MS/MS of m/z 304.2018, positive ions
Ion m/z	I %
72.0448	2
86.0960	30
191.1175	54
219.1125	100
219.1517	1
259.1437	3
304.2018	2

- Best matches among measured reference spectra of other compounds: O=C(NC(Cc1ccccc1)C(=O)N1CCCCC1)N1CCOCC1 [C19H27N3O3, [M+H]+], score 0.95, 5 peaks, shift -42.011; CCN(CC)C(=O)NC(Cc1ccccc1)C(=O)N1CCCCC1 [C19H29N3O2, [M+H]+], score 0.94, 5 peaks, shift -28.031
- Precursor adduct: [M+H]+
- Determine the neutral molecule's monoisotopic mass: 303.1947
- Composition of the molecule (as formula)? C17H25N3O2
- What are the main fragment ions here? 259.1437 C15H19N2O2+, 219.1125 C12H15N2O2+, 191.1175 C11H15N2O+, 86.0960 C5H12N+
- Total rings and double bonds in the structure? 7
- What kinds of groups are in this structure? amide; urea; benzene ring; piperidine
- Tentative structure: CN(C)C(=O)NC(Cc1ccccc1)C(=O)N1CCCCC1
- MS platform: Orbitrap ID-X
- Collision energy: NCE 15%
